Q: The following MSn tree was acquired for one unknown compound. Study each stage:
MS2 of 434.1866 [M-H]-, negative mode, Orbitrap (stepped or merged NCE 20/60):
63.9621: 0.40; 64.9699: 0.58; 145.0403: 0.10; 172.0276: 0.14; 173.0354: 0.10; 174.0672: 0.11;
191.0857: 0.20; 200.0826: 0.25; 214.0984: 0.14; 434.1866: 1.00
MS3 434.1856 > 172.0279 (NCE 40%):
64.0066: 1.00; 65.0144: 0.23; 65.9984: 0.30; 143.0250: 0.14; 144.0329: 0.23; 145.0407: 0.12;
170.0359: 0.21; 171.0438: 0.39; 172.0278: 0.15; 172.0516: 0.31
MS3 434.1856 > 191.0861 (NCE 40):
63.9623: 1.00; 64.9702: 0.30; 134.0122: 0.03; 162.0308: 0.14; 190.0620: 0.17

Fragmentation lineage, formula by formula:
C20H28N5O4S- -(C11H24N3O2S)-> C9H4N2O2-
C20H28N5O4S- -(C13H13N3O2)-> C7H15N2O2S-
Q: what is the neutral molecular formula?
C20H29N5O4S
Annotated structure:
CCCN1CCN(S(=O)(=O)c2cc(-c3[nH]ncc3C(=O)N3CCCC3)oc2C)CC1
Name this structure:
1-({2-METHYL-5-[4-(PYRROLIDINE-1-CARBONYL)-1H-PYRAZOL-5-YL]FURAN-3-YL}SULFONYL)-4-PROPYLPIPERAZINE
